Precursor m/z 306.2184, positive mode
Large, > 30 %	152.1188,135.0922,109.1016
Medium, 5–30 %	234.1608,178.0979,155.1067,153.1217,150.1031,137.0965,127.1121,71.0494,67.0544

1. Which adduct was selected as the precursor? [M+H]+
2. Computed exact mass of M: 305.2103
3. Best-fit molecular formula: C17H27N3O2
4. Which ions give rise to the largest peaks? 178.0979 C9H12N3O+; 152.1188 C8H14N3+; 150.1031 C8H12N3+; 135.0922 C8H11N2+; 109.1016 C8H13+
5. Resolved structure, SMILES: CC(C)C1OCCCC1C(=O)N1CCC(c2ncc[nH]2)CC1
6. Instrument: Bruker timsTOF Pro 2
7. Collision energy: 40 eV
8. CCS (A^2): 174.0
